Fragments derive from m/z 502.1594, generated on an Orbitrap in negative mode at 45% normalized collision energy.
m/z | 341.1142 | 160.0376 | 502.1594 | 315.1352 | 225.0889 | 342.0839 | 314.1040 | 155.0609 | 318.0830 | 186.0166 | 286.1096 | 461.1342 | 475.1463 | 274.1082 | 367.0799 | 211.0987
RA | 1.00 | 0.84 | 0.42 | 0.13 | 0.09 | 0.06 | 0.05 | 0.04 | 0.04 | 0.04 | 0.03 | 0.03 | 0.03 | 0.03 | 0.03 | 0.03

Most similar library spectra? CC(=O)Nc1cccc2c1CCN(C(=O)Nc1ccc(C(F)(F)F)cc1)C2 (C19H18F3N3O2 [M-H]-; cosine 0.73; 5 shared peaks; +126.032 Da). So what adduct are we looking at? [M-H]-. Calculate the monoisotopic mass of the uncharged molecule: 503.1681. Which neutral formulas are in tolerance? C39H21N (-1.4 ppm), C15H30F5N5O4S2 (+1.5 ppm), C26H20F3N7O (-2.9 ppm), C13H28F3N5O12 (-3.9 ppm); 182 CHNOPSFCl formulas within 5 ppm. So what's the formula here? C26H20F3N7O. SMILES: Cc1ccc(C(=O)Nc2cccc(C(F)(F)F)c2)cc1Nc1nc(-c2cccnc2)nc2c1cnn2C. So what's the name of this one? NVP-BHG712.
